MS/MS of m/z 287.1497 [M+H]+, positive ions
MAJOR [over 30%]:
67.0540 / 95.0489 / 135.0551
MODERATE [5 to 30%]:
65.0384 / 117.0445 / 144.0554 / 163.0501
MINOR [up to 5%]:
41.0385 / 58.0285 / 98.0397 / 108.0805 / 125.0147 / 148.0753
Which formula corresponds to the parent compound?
C15H18N4O2
Product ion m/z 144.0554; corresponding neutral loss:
C7H13NO2
Elucidated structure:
c1c[nH]c2ccc(C(=O)NC3CCCC3C(=O)NC)nc12
MS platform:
Orbitrap ID-X
Collision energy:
NCE 60%
